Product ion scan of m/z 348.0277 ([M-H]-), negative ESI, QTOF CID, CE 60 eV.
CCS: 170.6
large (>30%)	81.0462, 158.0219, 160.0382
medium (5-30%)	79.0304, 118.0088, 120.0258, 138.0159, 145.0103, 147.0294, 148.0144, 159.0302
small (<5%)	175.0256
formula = C12H10F3N3O4S
smiles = Cn1cc(S(=O)(=O)Nc2cc(C(=O)O)cc(C(F)(F)F)c2)cn1
name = 3-(1-methyl-1H-pyrazole-4-sulfonamido)-5-(trifluoromethyl)benzoic acid
